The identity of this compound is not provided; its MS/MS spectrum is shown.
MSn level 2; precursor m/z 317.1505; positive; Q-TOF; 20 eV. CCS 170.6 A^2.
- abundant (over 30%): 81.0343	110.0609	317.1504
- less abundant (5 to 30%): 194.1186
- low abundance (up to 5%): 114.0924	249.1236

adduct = [M+H]+
formula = C17H20N2O4
smiles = O=C(NC1CC2CCC1O2)N(Cc1ccco1)Cc1ccco1
